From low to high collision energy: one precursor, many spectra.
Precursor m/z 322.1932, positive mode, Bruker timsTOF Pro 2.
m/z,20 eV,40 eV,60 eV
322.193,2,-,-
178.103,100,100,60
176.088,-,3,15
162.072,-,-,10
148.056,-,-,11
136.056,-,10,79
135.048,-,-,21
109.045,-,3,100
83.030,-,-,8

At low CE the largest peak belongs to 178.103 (C11H13FN+); by high CE, 109.045 (C7H6F+) is largest.
Adduct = [M+H]+
Fragments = 178.103 C11H13FN+; 176.088 C11H11FN+; 148.056 C9H7FN+; 136.056 C8H7FN+; 135.048 C8H6FN+; 109.045 C7H6F+
Formula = C17H24FN3O2
Smiles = COC1CC(C(N)=O)N(Cc2c(F)cccc2N2CCCC2)C1
